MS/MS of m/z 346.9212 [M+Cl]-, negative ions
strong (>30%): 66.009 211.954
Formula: C8H4ClF3N4S2
Groups: pyridine, trifluoromethyl, aryl chloride
Smiles: Nc1nnc(Sc2ncc(C(F)(F)F)cc2Cl)s1
Instrument: Orbitrap ID-X
Collision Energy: NCE 60
